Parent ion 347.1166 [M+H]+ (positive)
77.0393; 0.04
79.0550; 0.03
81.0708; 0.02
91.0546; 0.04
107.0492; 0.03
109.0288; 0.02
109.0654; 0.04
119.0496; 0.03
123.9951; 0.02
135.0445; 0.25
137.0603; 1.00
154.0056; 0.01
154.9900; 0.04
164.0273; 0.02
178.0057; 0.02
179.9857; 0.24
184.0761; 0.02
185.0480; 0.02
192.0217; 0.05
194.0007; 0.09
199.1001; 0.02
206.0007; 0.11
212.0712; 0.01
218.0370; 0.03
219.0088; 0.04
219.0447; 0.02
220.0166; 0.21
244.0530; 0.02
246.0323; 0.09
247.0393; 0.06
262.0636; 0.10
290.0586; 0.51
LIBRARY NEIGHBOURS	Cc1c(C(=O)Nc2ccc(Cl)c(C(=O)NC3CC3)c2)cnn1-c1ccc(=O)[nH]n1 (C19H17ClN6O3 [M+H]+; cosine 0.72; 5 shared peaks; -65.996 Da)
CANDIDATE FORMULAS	C18H19ClN2O3 (+2.6 ppm), C12H19F4N2O3P (+6.9 ppm), C11H18N6O5S (+9.8 ppm); 92 CHNOPSFCl formulas within 10 ppm
FORMULA	C18H19ClN2O3
GROUPS	amide, benzene ring, furan, aryl chloride
SMILES	CC(C)c1ccoc1C(=O)Nc1ccc(Cl)c(C(=O)NC2CC2)c1
INSTRUMENT	Bruker timsTOF Pro 2
COLLISION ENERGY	40 eV
CCS	186.7
